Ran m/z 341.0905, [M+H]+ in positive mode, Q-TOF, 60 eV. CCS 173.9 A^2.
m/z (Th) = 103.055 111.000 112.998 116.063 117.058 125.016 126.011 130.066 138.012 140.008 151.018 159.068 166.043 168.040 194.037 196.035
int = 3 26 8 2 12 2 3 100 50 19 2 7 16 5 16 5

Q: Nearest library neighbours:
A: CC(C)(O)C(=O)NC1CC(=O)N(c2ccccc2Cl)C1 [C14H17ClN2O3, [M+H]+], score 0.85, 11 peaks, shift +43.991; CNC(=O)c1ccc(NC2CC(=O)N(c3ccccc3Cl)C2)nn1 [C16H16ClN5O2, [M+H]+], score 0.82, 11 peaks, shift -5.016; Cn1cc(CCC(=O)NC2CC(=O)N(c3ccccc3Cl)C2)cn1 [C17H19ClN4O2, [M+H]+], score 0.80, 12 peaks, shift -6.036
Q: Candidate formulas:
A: C12H18ClFN2O6 (-1.5 ppm), C15H17ClN2O5 (+1.8 ppm), C12H22FN2O2PS2 (-3.6 ppm), C14H14F2N4O2S (+7.9 ppm), C11H13ClN8O3 (+9.7 ppm); 98 CHNOPSFCl formulas within 10 ppm
Q: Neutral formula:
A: C15H17ClN2O5
Q: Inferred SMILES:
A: COC(C)(C(=O)O)C(=O)NC1CC(=O)N(c2ccccc2Cl)C1
